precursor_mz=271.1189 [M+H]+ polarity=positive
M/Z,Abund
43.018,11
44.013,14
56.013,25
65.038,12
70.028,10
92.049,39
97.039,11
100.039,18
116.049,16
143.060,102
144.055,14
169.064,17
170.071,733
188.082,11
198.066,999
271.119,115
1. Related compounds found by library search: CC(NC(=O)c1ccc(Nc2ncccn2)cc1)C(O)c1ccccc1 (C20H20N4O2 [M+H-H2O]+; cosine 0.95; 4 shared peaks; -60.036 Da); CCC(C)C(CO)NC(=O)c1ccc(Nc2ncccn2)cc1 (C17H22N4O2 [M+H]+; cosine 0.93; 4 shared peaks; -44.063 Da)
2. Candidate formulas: C14H14N4O2 (-0.2 ppm), C6H16ClFN8O (-1.3 ppm), C11H18ClF3N2 (+2.1 ppm), C9H17F3N4S (-3.6 ppm), C9H14F4N4O (+4.6 ppm); 12 CHNOPSFCl formulas within 5 ppm
3. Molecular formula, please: C14H14N4O2
4. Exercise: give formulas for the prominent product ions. 198.066 C11H8N3O+; 170.071 C10H8N3+; 143.060 C9H7N2+; 92.049 C6H6N+
5. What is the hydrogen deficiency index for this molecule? 10
6. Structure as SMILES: O=C(c1cccc(Nc2ncccn2)c1)N1CC(O)C1
7. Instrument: Orbitrap ID-X
8. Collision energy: stepped or merged NCE 20/30/60
